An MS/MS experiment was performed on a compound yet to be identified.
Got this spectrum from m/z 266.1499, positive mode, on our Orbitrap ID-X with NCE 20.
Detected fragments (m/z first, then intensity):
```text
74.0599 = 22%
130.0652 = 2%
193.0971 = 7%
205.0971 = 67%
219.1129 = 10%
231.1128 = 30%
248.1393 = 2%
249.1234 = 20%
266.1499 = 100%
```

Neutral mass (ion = [M+H]+): 266.1499 - 1.0073 = 265.1426 Da.
Against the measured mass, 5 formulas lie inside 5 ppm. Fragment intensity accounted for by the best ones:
C13H19N3O3 -0.1 ppm, 81%
C8H20ClN7O +3.2 ppm, 14%
C7H20N7O2P +3.8 ppm, 61%
C10H20FN3O4 -4.4 ppm, 14%
Fragment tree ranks C13H19N3O3 first (-0.1 ppm, RDBE 6).
How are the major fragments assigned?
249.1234 C13H17N2O3+, loss of ammonia (H3N)
231.1128 C13H15N2O2+, loss of H5NO
219.1129 C12H15N2O2+, loss of CH5NO
205.0971 C11H13N2O2+, loss of C2H7NO
193.0971 C10H13N2O2+, loss of C3H7NO
74.0599 C3H8NO+, loss of C10H12N2O2
Fragmentation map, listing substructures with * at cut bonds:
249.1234 *CC(O)CNc1ccc(N2CCOCC2=O)cc1
231.1128 *CC(*)CNc1ccc(N2CCOCC2=O)cc1
219.1129 *C(*)CNc1ccc(N2CCOCC2=O)cc1
205.0971 *CNc1ccc(N2CCOCC2=O)cc1
Our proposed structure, NCC(O)CNc1ccc(N2CCOCC2=O)cc1, matches the formula C13H19N3O3.
